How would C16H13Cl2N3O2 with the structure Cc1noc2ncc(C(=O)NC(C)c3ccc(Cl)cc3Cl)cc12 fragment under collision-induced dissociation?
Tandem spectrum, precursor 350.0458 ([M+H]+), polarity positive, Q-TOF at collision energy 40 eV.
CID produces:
78.034 | 25; 82.029 | 25; 105.045 | 28; 106.029 | 40; 107.061 | 21; 108.045 | 17; 121.040 | 18; 123.056 | 19; 124.040 | 70; 133.040 | 63; 135.056 | 15; 136.040 | 40; 137.016 | 30; 150.067 | 35; 151.051 | 100; 161.035 | 16; 163.051 | 72; 172.992 | 43; 178.062 | 96.
